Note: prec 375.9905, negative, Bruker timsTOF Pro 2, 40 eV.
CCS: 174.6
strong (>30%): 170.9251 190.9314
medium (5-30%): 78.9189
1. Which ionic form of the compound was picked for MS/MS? [M-H]-
2. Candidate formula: C16H10BrF2N3O
3. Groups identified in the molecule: amide; benzene ring; pyrazole; aryl fluoride; aryl bromide
4. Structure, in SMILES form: O=C(Nc1ccnn1-c1ccccc1)c1c(F)cc(Br)cc1F
